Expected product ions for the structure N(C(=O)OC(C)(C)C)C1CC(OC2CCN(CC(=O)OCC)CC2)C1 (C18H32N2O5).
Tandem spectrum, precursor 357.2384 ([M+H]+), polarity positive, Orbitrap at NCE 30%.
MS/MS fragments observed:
mass/charge | abundance | Ion
70.0651 | 2 | C4H8N+
96.0807 | 2 | C6H10N+
114.0549 | 4 | C5H8NO2+
116.0705 | 11 | C5H10NO2+
142.0862 | 10 | C7H12NO2+
170.1176 | 58 | C9H16NO2+
188.1282 | 4 | C9H18NO3+
257.1860 | 5 | C13H25N2O3+
301.1759 | 100 | C14H25N2O5+
357.2380 | 22 | C18H33N2O5+
